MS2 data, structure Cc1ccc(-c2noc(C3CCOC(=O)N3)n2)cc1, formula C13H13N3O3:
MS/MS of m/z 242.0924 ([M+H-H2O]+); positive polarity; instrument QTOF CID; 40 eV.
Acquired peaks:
strong (>30%): 159.056 104.049
medium (5-30%): 171.092 175.074 132.070 172.075 199.087 144.082 157.086
weak (<5%): 144.045 77.039 82.029 173.080 143.061 214.099 106.064
